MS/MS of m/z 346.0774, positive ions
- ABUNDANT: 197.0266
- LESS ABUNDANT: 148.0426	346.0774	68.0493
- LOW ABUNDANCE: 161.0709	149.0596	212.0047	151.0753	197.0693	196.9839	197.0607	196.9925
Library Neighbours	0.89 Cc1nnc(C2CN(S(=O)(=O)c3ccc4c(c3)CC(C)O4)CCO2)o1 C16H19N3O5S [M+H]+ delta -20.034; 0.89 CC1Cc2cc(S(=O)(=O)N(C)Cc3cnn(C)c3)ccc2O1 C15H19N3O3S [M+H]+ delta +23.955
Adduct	[M+H]+
Neutral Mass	345.0705
Candidate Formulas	C14H19NO5S2 (-1.0 ppm), C15H18ClFNO3P (+1.3 ppm), C7H16F4N3O6P (-3.4 ppm); 43 CHNOPSFCl formulas within 5 ppm
Formula	C14H19NO5S2
Fragments	197.0266 C9H9O3S+, 148.0426 C5H10NO2S+, 68.0493 C4H6N+
Groups	sulfone; sulfonamide; benzene ring; pyrrolidine
Smiles	CS(=O)(=O)C1CCN(S(=O)(=O)c2ccc3c(c2)CCCO3)C1
Instrument	Orbitrap ID-X
Collision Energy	NCE 20
